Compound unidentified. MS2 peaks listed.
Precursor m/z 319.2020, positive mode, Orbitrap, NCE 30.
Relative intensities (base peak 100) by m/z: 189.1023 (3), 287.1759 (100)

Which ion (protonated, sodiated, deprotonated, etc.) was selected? [M+H]+. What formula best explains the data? C18H26N2O3. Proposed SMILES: COCCN1C(=O)CCc2cc(NC(=O)CC(C)(C)C)ccc21. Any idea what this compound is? N-[1-(2-METHOXYETHYL)-2-OXO-1,2,3,4-TETRAHYDROQUINOLIN-6-YL]-3,3-DIMETHYLBUTANAMIDE.
